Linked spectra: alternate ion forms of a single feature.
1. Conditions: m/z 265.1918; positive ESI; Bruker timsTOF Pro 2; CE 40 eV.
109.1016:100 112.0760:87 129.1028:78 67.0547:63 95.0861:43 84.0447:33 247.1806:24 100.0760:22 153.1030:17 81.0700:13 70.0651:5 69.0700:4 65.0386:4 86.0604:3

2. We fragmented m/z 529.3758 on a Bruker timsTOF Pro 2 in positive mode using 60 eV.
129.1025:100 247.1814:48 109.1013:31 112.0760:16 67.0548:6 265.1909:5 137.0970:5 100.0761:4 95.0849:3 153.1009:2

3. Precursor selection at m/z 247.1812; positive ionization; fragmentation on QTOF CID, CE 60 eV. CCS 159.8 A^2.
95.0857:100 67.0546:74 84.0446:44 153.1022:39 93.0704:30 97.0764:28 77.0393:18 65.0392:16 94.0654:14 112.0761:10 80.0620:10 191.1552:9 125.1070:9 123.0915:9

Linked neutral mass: 264.1845 from 265.1918 as [M+H]+; 264.1843 from 529.3758 as [2M+H]+; 264.1845 from 247.1812 as [M+H-H2O]+
FORMULA	C15H24N2O2
FRAGMENTS	from the [M+H-H2O]+ precursor, 153.1022 C8H13N2O+; 95.0857 C7H11+; 93.0704 C7H9+; 84.0446 C4H6NO+; 67.0546 C5H7+
SMILES	O=C(CC1CC2CCC1C2)NCCC1CCC(=O)N1
